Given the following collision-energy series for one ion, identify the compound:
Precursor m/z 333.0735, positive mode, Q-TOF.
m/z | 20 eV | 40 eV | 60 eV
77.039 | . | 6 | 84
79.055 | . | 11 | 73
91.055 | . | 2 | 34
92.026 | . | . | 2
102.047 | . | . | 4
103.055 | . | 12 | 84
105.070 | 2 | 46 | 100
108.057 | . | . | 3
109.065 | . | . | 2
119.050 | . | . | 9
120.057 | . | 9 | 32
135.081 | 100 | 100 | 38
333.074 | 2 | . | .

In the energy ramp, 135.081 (C9H11O+) starts as the base peak and 105.070 (C8H9+) ends as it.
adduct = [M+H]+
formula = C16H16N2O2S2
smiles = COc1ccc(CCSc2nc3ccsc3c(=O)n2C)cc1
